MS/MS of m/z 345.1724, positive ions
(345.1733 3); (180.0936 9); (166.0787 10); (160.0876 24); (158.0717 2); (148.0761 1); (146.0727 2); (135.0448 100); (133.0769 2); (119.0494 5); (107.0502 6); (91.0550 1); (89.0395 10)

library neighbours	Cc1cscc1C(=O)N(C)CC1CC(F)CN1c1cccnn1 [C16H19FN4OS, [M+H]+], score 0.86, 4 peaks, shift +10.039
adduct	[M+H]+
formula	C18H21FN4O2
precursor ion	C18H22FN4O2+
smiles	c1(C(=O)N(C)CC2CC(F)CN2c2ccncn2)cccc(CO)c1
name	N-{[(2S,4S)-4-fluoro-1-(pyrimidin-4-yl)pyrrolidin-2-yl]methyl}-3-(hydroxymethyl)-N-methylbenzamide
instrument	Bruker timsTOF Pro 2
collision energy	40 eV
ccs	171.5
